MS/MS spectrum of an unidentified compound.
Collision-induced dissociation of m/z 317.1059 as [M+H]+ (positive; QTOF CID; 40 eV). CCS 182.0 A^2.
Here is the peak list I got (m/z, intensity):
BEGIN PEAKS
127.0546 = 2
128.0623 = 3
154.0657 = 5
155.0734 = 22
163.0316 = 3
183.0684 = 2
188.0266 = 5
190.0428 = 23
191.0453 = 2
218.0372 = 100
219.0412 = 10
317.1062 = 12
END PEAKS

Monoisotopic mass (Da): 316.0979. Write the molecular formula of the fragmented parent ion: C17H18ClN2O2+. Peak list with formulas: 218.0372 C12H9ClNO+, 190.0428 C11H9ClN+, 188.0266 C11H7ClN+, 155.0734 C11H9N+, 154.0657 C11H8N+. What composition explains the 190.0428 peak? C11H9ClN+. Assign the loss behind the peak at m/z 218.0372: C5H9NO. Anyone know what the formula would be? C17H17ClN2O2. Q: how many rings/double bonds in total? 10. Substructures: amide; benzene ring; pyridine; morpholine; aryl chloride. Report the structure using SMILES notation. CC1CN(C(=O)c2cncc(-c3ccc(Cl)cc3)c2)CCO1.
